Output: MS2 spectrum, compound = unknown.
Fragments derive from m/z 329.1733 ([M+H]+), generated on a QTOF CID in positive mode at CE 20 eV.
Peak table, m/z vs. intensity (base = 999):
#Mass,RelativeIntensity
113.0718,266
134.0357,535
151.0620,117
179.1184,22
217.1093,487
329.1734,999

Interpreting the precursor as [M+H]+ gives M = 329.1733 - 1.0073, i.e. 328.1660 Da.
10 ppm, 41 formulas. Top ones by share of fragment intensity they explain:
C13H21FN6O3 +0.3 ppm, 100%
C14H25N4O3P -1.2 ppm, 100%
C16H20N6O2 +3.8 ppm, 100%
C11H21ClN10 +6.4 ppm, 81%
Result: C16H20N6O2 (+3.8 ppm, RDBE 10). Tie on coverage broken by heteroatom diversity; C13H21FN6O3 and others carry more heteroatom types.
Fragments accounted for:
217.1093 C11H13N4O+, loss of C5H8N2O
151.0620 C6H7N4O+, loss of C10H14N2O
134.0357 C6H4N3O+, loss of C10H17N3O
113.0718 C5H9N2O+, loss of C11H12N4O
Possible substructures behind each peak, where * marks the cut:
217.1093 *C1CCCC1NC(=O)c1cnn(C)c1C#N
151.0620 *NC(=O)c1cnn(C)c1C#N
134.0357 *C(=O)c1cnn(C)c1C#N
113.0718 *Oc1cnn(CC)c1
Our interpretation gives 5-cyano-N-[(1S,2R)-2-[(1-ethyl-1H-pyrazol-4-yl)oxy]cyclopentyl]-1-methyl-1H-pyrazole-4-carboxamide (C16H20N6O2): CCn1cc(OC2CCCC2NC(=O)c2cnn(C)c2C#N)cn1
